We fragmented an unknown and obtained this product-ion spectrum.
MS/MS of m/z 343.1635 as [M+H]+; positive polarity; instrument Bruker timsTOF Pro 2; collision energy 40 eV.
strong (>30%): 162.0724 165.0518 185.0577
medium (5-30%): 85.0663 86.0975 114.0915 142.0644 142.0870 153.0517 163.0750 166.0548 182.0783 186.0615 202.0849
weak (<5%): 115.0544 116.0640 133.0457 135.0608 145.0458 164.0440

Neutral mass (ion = [M+H]+): 343.1635 - 1.0073 = 342.1562 Da.
Candidates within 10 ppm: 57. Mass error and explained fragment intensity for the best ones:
C12H19FN8O3 -0.6 ppm, 100%
C13H31N2O2PS2 -0.7 ppm, 85%
C17H21F3N2O2 +2.1 ppm, 100%
C15H18N8O2 +2.8 ppm, 99%
C11H26N4O6S -3.2 ppm, 93%
While C17H21F3N2O2 and C12H19FN8O3 explain an equal share of the peaks, the assignment goes to C17H21F3N2O2 (+2.1 ppm, RDBE 7).
Interpretation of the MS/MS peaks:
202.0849 C10H11F3N+, loss of C7H11NO2
185.0577 C10H8F3+, loss of C7H14N2O2
114.0915 C6H12NO+, loss of C11H10F3NO
86.0975 C5H12N+, loss of C12H10F3NO2
85.0663 C5H9O+, loss of C12H13F3N2O
Assign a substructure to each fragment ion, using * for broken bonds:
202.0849 *NC1CC1c1ccccc1C(F)(F)F
185.0577 *C1CC1c1ccccc1C(F)(F)F
114.0915 *CNC(=O)C(C)CC
85.0663 *C(=O)C(C)CC
Result: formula C17H21F3N2O2, SMILES C1(NC(=O)CNC(=O)C(C)CC)CC1c1ccccc1C(F)(F)F
